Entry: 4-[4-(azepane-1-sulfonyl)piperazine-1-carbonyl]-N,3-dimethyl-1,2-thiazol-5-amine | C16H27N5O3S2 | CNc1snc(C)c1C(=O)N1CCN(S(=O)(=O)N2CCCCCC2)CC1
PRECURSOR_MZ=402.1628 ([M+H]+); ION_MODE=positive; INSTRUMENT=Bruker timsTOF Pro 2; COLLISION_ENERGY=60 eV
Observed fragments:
74.0059 8 C2H4NS+
82.0287 8 C4H4NO+
83.0602 4 C4H7N2+
84.9741 6
85.0759 8 C4H9N2+
86.0061 16 C3H4NS+
100.0217 4 C4H6NS+
100.1123 11 C6H14N+
114.0013 29 C4H4NOS+
126.0012 3 C5H4NOS+
127.0331 2 C5H7N2S+
128.0171 15 C5H6NOS+
149.0386 6
155.0280 100 C6H7N2OS+
157.0247 6
CCS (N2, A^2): 189.1
